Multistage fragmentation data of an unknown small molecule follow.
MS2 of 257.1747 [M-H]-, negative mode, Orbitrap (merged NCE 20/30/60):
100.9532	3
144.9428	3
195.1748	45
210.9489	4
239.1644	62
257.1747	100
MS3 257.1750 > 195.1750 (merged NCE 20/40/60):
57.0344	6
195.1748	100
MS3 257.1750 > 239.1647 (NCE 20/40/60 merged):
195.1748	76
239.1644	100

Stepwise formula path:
C14H25O4- -(CH2O3)-> C13H23O-
C14H25O4- -(H2O)-> C14H23O3-
So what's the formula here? C14H26O4. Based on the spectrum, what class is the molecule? Fatty acids and conjugates. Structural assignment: O=C(O)CCCCCCCCCCCCC(=O)O. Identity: Tetradecanedioic acid. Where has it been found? Pinus radiata, Arabidopsis thaliana.
